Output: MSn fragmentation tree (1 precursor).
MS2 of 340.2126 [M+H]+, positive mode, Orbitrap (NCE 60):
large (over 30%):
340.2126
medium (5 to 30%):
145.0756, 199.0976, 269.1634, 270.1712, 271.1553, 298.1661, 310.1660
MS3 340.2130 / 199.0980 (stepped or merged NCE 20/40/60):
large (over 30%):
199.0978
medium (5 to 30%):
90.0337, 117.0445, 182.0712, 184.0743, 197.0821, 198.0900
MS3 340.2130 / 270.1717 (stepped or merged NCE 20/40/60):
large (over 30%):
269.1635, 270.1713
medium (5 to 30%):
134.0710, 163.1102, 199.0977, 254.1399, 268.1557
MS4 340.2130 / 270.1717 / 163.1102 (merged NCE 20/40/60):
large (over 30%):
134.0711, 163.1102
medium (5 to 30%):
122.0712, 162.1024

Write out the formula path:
C19H26N5O+, minus C8H15NO gives C11H11N4+
C19H26N5O+, minus C4H6O gives C15H20N5+, minus C6H7N2 gives C9H13N3+
1. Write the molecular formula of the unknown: C19H25N5O
2. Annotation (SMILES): CCCC(=O)Nc1ccc(Nc2nc(C)cc(N3CCCC3)n2)cc1
